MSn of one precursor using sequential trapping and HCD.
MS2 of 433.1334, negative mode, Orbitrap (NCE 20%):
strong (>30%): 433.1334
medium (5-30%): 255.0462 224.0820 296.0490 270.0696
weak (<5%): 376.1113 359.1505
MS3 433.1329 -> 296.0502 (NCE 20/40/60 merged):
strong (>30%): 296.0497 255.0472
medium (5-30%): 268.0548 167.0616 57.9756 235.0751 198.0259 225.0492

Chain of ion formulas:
C23H21N4O3S- -(C8H11NO)-> C15H10N3O2S-
1. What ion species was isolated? [M-H]-
2. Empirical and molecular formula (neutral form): C23H22N4O3S
3. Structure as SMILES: COc1ccccc1CNC(=O)CSc1nc2c(-c3ccccc3)c[nH]c2c(=O)n1C
